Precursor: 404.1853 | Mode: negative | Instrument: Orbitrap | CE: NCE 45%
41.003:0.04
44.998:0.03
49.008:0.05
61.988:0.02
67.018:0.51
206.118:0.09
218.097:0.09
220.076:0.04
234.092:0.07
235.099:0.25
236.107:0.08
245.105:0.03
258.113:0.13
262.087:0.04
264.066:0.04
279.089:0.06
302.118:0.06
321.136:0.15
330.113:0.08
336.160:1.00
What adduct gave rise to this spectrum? [M-H]-. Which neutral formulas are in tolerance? C20H28ClN5O2 (-1.4 ppm), C21H23N7O2 (+3.1 ppm), C25H27NO4 (-3.5 ppm), C14H32FN3O7S (-4.7 ppm); 47 CHNOPSFCl formulas within 5 ppm. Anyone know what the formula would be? C25H27NO4. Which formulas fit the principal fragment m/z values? 336.160 C21H22NO3-, 321.136 C20H19NO3-, 258.113 C15H16NO3-, 218.097 C16H12N-, 67.018 C4H3O-. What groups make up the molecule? ester; ketone; benzene ring; furan. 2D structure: C1(C)=C(C(=O)OCCCC)C(c2ccco2)C2=C(CC(c3ccccc3)CC2=O)N1.
